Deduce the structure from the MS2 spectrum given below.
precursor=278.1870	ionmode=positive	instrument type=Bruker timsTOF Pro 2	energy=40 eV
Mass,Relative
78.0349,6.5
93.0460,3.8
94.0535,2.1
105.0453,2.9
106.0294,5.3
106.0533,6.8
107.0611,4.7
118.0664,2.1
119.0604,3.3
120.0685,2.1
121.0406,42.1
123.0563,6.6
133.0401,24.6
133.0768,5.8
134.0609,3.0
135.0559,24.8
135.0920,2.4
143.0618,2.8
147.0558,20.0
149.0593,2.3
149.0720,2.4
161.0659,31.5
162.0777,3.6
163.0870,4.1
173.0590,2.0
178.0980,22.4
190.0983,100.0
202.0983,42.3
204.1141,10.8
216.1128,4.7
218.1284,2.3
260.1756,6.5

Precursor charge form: [M+H]+
State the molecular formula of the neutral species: C15H23N3O2
Canonical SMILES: C=CCNC(=O)c1ccc(NCC(O)CC(C)C)nc1
